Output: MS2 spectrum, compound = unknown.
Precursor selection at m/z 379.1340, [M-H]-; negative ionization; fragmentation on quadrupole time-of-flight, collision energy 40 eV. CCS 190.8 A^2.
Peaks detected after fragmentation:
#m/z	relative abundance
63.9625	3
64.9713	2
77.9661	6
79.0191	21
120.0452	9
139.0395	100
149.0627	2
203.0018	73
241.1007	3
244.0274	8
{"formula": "C18H24N2O5S", "smiles": "COC(=O)c1cc(S(=O)(=O)NC(C)C(c2ccccc2)N(C)C)c(C)o1"}
